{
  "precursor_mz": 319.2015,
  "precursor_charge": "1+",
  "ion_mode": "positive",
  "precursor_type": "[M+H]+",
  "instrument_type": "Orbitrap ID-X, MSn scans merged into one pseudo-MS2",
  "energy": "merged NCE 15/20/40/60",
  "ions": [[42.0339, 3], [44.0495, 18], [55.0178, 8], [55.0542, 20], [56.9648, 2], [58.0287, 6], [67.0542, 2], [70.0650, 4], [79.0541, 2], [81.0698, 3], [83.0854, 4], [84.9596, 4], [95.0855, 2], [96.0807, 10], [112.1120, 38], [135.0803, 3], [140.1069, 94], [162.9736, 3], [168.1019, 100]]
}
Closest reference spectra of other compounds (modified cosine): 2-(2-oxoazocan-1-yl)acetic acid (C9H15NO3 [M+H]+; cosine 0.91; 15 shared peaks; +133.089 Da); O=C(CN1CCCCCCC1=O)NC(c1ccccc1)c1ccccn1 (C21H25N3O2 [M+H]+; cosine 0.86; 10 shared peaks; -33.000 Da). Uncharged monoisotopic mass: 318.1943. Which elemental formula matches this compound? C18H26N2O3. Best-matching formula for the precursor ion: C18H27N2O3+. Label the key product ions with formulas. 168.1019 C9H14NO2+, 140.1069 C8H14NO+, 112.1120 C7H14N+. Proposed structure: CCOc1ccccc1CNC(=O)CN1CCCCCCC1=O. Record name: N-[(2-ethoxyphenyl)methyl]-2-(2-oxoazocan-1-yl)acetamide.
